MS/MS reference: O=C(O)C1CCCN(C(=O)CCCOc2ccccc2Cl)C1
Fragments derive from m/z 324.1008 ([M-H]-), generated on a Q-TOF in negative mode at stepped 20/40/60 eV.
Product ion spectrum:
126.9953 (100) C6H4ClO-
128.0712 (48) C6H10NO2-
196.0977 (15) C10H14NO3-
324.1005 (63) C16H19ClNO4-
